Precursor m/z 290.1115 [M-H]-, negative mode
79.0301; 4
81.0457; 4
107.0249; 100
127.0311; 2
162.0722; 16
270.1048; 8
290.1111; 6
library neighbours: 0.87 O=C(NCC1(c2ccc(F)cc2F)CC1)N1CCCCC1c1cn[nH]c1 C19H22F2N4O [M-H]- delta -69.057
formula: C15H15F2N3O
smiles: O=C(Cc1ccn[nH]1)NCC1(c2ccc(F)cc2F)CC1
instrument: Bruker timsTOF Pro 2
collision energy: 20 eV
ccs: 162.2
